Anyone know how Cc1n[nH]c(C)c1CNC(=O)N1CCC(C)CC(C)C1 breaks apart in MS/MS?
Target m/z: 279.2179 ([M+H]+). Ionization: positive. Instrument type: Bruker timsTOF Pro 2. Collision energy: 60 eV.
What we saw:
- 68.0501   4
- 79.0542   5
- 80.0497   3
- 82.0655   9
- 95.0611   3
- 97.0764   25
- 109.0763   100
- 152.0824   13
Collision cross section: 173.8
